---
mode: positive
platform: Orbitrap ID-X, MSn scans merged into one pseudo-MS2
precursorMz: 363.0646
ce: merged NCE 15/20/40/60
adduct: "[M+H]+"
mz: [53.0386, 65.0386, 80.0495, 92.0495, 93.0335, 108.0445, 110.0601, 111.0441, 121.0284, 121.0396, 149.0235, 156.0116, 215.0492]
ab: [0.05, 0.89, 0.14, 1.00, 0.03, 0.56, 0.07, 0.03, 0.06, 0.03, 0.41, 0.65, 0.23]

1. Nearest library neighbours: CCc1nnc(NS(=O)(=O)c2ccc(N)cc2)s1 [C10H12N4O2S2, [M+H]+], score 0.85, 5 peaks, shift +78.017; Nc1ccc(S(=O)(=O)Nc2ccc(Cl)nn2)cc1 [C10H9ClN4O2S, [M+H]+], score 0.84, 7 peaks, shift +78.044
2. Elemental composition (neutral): C16H14N2O6S
3. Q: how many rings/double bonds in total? 11
4. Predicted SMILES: CC(=O)NS(=O)(=O)c1ccc(NC(=O)c2ccccc2C(=O)O)cc1
5. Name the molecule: Phthalylsulfacetamide
